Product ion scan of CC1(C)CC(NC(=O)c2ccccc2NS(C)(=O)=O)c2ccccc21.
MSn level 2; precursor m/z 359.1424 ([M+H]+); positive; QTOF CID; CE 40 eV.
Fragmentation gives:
Abundant [30-100%] at m/z 145.1020.
Less abundant [5-30%] at m/z 91.0547; 117.0708; 198.0226.
Low abundance [0-5%] at m/z 105.0705; 119.0376; 130.0786; 134.0611; 143.0861.
CCS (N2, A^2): 187.3
